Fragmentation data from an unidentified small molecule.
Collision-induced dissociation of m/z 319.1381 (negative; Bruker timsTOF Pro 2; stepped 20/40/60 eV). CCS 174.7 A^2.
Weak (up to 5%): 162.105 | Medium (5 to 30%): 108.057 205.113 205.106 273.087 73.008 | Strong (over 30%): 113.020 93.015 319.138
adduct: [M-H]-
neutral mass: 320.1449
precursor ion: C16H17F2N4O-
fragments: 113.020 C6H3F2-, 108.057 C5H6N3-, 73.008 C6H-
formula: C16H18F2N4O
rdbe: 9
groups: amide; benzene ring; aryl fluoride
smiles: CC(C)C(NC(=O)c1cc(F)ccc1F)c1nnc2n1CCC2
name: 2,5-difluoro-N-(2-methyl-1-{5H,6H,7H-pyrrolo[2,1-c][1,2,4]triazol-3-yl}propyl)benzamide
